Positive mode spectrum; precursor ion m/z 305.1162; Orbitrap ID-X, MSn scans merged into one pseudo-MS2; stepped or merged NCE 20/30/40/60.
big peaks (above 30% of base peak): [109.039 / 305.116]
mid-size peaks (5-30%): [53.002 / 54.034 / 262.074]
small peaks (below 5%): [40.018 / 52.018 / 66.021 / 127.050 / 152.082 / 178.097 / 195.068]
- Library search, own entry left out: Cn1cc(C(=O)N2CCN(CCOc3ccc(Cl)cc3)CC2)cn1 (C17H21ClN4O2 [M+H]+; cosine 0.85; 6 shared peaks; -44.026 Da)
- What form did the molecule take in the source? [M+H]+
- Monoisotopic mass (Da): 304.1091
- What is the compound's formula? C15H17ClN4O
- Major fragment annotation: 262.074 C13H13ClN3O+; 178.097 C9H12N3O+; 152.082 C7H10N3O+; 109.039 C5H5N2O+; 66.021 C3H2N2+; 54.034 C3H4N+; 53.002 C3HO+; 52.018 C3H2N+
- What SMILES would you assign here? Cn1nccc1C(=O)N1CCN(c2ccc(Cl)cc2)CC1
